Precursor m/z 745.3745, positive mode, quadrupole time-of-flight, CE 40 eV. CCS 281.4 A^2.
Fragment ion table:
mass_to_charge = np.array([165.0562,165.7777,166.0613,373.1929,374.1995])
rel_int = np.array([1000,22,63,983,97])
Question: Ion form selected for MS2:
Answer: [2M+H]+
Question: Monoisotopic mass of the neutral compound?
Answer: 372.1849
Question: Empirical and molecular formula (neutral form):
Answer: C21H25FN2O3
